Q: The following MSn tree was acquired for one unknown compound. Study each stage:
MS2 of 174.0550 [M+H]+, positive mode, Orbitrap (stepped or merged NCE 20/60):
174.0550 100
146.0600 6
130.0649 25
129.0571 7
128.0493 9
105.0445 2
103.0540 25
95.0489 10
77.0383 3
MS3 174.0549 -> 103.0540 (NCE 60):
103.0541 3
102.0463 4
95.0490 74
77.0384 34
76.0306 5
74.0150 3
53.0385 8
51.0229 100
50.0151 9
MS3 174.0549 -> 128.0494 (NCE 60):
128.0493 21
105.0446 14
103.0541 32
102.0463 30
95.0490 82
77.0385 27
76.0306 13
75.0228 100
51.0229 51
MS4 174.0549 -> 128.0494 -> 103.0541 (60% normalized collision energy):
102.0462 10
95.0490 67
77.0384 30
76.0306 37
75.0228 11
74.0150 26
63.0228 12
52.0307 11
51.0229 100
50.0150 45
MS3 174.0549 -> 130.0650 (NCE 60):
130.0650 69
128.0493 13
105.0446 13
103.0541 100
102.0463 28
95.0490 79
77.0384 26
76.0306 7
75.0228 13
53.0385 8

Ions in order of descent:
C10H8NO2+ -(CH2O2)-> C9H6N+
C10H8NO2+ -(CO2)-> C9H8N+
- What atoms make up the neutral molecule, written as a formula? C10H7NO2
- Proposed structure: O=C(O)c1cccc2cnccc12
- Name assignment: Isoquinoline-5-carboxylic acid
